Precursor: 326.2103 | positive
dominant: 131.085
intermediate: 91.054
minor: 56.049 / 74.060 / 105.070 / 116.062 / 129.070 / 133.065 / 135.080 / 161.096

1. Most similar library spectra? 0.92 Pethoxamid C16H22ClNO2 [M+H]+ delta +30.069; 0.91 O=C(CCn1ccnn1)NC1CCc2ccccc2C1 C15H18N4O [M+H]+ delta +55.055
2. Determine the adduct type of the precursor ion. [M+H]+
3. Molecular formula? C21H27NO2
4. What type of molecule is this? Benzenoids / Tetralins
5. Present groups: alcohol, secondary amine, benzene ring
6. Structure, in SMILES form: CCc1ccccc1OCC(O)CNC1CCCc2ccccc21
7. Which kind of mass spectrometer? Orbitrap ID-X
8. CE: 60% (normalized)
